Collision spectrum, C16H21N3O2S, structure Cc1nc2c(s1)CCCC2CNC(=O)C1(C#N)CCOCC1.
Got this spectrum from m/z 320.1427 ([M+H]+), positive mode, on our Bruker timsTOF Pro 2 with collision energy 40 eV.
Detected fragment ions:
mz[91.055]=11
mz[97.011]=9
mz[125.043]=40
mz[152.054]=3
mz[153.061]=4
mz[154.069]=2
mz[164.054]=3
mz[166.070]=100
mz[209.075]=5
mz[320.143]=15
Ion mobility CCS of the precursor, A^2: 179.3
